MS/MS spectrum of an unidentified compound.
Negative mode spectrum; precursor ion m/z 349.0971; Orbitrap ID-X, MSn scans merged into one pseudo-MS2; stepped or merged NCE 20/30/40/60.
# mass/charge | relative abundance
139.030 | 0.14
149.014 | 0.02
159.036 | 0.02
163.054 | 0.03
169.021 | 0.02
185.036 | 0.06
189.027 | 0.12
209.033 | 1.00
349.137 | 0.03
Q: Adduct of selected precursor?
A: [M-H]-
Q: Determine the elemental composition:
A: C15H18N4O4S
Q: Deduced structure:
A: CS(=O)(=O)N1CCN(C(=O)Cn2c(=O)cnc3ccccc32)CC1
